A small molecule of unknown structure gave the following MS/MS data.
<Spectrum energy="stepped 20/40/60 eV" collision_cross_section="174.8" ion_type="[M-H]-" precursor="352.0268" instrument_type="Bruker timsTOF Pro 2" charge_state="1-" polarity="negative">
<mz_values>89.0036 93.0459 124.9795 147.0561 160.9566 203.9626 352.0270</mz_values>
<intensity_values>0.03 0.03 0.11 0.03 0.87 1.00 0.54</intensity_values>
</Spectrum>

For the [M-H]- case the neutral comes to 352.0268 + 1.0073 = 353.0341 Da.
With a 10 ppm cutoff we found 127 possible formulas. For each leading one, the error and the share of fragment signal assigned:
C8H13Cl2N9OS 0.0 ppm, 100%
C15H13Cl2N3O3 +1.9 ppm, 100%
C10H15N3O7S2 -3.0 ppm, 100%
Tied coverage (C15H13Cl2N3O3 / C10H15N3O7S2). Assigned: C15H13Cl2N3O3 | +1.9 ppm | RDBE 10
Given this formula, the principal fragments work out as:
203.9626 C7H4Cl2NO2-, loss of C8H8N2O
160.9566 C6H3Cl2O-, loss of C9H9N3O2
124.9795 C6H2ClO-, loss of C9H10ClN3O2
93.0459 C5H5N2-, loss of C10H7Cl2NO3
Fragment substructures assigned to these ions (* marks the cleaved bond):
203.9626 *NC(=O)c1c(O)cc(Cl)cc1Cl
160.9566 *c1c(O)cc(Cl)cc1Cl
93.0459 *Nc1ccncc1
Result: 3-[(2,4-dichloro-6-hydroxyphenyl)formamido]-N-(pyridin-4-yl)propanamide | C15H13Cl2N3O3 | O=C(CCNC(=O)c1c(O)cc(Cl)cc1Cl)Nc1ccncc1
